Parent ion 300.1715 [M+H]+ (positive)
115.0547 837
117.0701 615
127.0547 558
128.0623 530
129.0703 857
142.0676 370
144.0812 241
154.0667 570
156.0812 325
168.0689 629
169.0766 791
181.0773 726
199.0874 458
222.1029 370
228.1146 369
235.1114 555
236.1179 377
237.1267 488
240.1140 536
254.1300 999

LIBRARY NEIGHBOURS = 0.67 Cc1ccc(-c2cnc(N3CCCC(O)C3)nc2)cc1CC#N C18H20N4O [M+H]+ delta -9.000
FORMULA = C17H21N3O2
SMILES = Cc1cc(CO)ccc1-c1cnc(N2CCCC(O)C2)nc1
NAME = 1-{5-[4-(hydroxymethyl)-2-methylphenyl]pyrimidin-2-yl}piperidin-3-ol
INSTRUMENT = Bruker timsTOF Pro 2
COLLISION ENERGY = 60 eV
CCS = 177.9
